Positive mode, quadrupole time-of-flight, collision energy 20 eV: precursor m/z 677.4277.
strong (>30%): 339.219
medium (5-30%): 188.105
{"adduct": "[2M+H]+", "neutral_mass": "338.2107", "formula": "C20H26N4O", "smiles": "O=C(c1ccc(N2CCCCC2)cc1)N1CCCC(c2ncc[nH]2)C1"}
